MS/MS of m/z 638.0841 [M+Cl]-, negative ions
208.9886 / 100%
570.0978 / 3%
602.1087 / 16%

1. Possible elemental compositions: C38H19ClFN3O2 (-0.5 ppm), C27H23F6NO6S (-0.5 ppm), C14H31ClF4N5O10PS (-1.1 ppm), C16H28F2N3O17P (+3.7 ppm), C32H21ClF3N3O4 (-4.3 ppm); 438 CHNOPSFCl formulas within 5 ppm
2. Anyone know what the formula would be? C27H23F6NO6S
3. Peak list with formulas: 602.1087 C27H22F6NO6S-; 208.9886 C7H4F3O2S-
4. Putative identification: Cintirorgon
5. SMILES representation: CC(C)(CC1CN(S(=O)(=O)c2cccc(C(F)(F)F)c2)c2cc(-c3cc(F)cc(OC(F)F)c3)ccc2O1)C(=O)O
6. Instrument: Orbitrap ID-X
7. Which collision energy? NCE 20
